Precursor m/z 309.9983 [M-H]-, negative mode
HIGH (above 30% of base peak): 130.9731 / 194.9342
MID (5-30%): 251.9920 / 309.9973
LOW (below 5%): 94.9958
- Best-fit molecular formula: C10H14ClNO4S2
- Assign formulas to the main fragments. 251.9920 C8H11ClNO2S2-; 194.9342 C5H4ClO2S2-; 130.9731 C5H4ClS-
- Resolved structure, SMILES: C(C)CN(CC(=O)O)S(=O)(=O)c1cc(C)c(Cl)s1
- MS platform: Bruker timsTOF Pro 2
- Energy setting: 20/40/60 eV combined
- Collision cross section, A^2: 165.9
